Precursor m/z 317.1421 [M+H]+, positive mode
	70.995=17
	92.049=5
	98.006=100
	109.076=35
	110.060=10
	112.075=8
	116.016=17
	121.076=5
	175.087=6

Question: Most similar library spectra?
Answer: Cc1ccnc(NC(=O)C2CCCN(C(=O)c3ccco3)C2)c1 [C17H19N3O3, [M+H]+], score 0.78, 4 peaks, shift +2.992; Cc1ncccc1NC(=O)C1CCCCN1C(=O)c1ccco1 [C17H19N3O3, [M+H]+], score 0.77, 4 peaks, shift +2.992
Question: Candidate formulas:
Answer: C11H20F4N4S (+1.1 ppm), C18H21ClN2O (+1.8 ppm), C16H20N4OS (-3.0 ppm); 23 CHNOPSFCl formulas within 5 ppm
Question: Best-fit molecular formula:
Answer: C16H20N4OS
Question: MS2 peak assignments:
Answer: 110.060 C6H8NO+; 109.076 C6H9N2+; 98.006 C4H4NS+
Question: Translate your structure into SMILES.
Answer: Cc1cccc(NC(=O)C2CCCN(Cc3cscn3)C2)n1
Question: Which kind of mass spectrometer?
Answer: Orbitrap ID-X
Question: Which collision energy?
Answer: NCE 60
